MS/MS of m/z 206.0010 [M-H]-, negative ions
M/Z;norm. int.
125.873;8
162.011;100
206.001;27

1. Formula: C10H6ClNO2
2. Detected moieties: carboxylic acid, benzene ring, pyridine, aryl chloride
3. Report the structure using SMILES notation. O=C(O)c1ccc2ncccc2c1Cl
4. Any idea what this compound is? 5-Chloroquinoline-6-carboxylic acid
5. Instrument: Orbitrap ID-X
6. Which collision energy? 15% (normalized)
